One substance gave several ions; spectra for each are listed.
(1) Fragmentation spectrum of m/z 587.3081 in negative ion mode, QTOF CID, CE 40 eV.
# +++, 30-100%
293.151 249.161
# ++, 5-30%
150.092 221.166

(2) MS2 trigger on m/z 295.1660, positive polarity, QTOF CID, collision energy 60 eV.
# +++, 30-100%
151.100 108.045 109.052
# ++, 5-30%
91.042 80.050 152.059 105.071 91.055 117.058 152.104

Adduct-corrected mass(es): 294.1577 from 587.3081 as [2M-H]-, 294.1587 from 295.1660 as [M+H]+.
1. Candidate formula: C15H22N2O4
2. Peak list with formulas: from the [M+H]+ precursor, 151.100 C9H13NO+; 109.052 C6H7NO+; 108.045 C6H6NO+; 91.042 C6H5N+; 80.050 C5H6N+
3. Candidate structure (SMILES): CC(C)Cc1cc(C(=O)NC(C(=O)O)C(C)C)cc(O)n1
